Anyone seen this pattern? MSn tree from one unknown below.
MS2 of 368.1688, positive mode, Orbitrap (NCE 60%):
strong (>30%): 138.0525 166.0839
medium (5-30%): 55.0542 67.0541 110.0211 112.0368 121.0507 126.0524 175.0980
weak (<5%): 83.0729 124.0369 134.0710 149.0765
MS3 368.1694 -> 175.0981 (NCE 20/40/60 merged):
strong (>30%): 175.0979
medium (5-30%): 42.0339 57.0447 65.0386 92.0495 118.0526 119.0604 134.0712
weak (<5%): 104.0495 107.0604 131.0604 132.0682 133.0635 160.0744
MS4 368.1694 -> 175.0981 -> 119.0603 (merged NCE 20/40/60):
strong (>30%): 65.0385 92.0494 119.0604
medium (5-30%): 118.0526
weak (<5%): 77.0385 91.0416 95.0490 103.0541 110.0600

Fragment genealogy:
C17H21F3N5O+ -(C8H10F3NO)-> C9H11N4+ -(C2H4N2)-> C7H7N2+
ADDUCT: [M+H]+
FORMULA: C17H20F3N5O
SMILES: Cn1cnc(-c2cccc(NC(=O)C3CCCN(CC(F)(F)F)C3)c2)n1
